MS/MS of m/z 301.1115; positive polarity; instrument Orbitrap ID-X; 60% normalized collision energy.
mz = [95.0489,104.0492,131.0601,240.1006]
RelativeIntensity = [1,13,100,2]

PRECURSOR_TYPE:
[M+H]+
neutral_monoisotopic_mass:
300.1045
So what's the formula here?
C15H16N4OS
Which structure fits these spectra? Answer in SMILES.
CCCc1cc(=O)nc(SCc2nc3ccccc3[nH]2)[nH]1
